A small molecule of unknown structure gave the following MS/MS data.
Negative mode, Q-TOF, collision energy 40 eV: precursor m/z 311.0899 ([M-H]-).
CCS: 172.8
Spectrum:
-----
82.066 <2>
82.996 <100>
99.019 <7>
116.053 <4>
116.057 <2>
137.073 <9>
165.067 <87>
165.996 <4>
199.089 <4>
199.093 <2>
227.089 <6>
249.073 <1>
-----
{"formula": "C14H20N2O2S2", "smiles": "CCSC1CCCC1NC(=O)CNC(=O)c1cccs1"}
